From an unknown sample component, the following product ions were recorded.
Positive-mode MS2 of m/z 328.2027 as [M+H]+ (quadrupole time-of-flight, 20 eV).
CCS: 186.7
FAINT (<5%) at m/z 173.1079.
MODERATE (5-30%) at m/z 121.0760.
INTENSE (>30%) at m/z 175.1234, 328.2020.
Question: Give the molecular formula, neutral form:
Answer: C19H25N3O2
Question: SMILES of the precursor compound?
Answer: COc1cc(NC2CCN(Cc3ccccn3)CC2)cc(OC)c1
Question: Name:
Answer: N-(3,5-dimethoxyphenyl)-1-[(pyridin-2-yl)methyl]piperidin-4-amine
